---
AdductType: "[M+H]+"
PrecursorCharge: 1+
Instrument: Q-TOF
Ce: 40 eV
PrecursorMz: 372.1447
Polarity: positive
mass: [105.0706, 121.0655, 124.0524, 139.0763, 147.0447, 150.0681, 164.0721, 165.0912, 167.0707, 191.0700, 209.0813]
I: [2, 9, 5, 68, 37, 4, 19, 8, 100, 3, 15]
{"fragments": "209.0813 C11H13O4+, 167.0707 C9H11O3+, 164.0721 C9H10NO2+, 147.0447 C9H7O2+, 139.0763 C8H11O2+", "formula": "C20H21NO6", "smiles": "COc1ccc(C(CC(=O)O)NC(=O)c2ccc3c(c2)CCO3)cc1OC"}
